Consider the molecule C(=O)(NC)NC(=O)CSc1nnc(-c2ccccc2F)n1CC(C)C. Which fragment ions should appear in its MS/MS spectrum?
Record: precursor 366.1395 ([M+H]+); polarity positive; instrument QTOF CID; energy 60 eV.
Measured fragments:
peak_mz: 210.031,208.035,195.026,179.008,164.062,149.052,137.051,136.043,130.041,123.024,122.040,121.033,115.050,102.034,87.001,71.990
height: 2,27,8,35,10,29,3,3,4,8,100,39,3,18,5,4
label: -,C9H7FN3S+,-,C8H4FN2S+,C8H7FN3+,-,-,-,-,-,-,-,C4H7N2O2+,-,C2H3N2S+,C2H2NS+
Ion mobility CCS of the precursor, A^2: 184.8
